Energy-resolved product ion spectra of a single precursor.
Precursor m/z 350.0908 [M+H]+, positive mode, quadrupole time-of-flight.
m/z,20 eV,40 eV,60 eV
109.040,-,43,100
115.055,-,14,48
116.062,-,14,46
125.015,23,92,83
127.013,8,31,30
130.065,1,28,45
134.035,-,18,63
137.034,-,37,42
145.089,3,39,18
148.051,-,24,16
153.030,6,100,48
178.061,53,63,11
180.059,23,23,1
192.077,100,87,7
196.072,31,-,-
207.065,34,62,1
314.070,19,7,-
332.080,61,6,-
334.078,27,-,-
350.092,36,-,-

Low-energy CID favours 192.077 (C9H10N3O2+), whereas high-energy CID favours 109.040 (C5H5N2O+).
Which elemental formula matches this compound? C16H16ClN3O4
Candidate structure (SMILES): Cn1ncc(C(=O)O)c1C(=O)N1CCOC(c2ccc(Cl)cc2)C1
